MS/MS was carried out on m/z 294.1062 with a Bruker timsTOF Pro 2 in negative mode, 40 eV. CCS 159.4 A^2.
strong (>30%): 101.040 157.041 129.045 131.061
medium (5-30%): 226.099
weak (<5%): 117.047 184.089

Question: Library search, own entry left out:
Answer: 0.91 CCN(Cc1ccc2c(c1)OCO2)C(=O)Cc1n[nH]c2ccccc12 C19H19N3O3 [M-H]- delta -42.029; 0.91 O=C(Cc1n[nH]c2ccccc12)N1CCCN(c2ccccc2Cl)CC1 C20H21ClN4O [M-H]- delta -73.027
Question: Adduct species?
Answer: [M-H]-
Question: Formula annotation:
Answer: C14H15F2N3O2
Question: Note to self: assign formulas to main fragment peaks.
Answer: 157.041 C9H5N2O-, 131.061 C8H7N2-, 129.045 C8H5N2-
Question: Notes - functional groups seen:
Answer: amide, benzene ring, pyrrolidine, pyrazole
Question: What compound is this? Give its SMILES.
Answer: O=C(Cc1n[nH]c2ccccc12)N1CCC(OC(F)F)C1
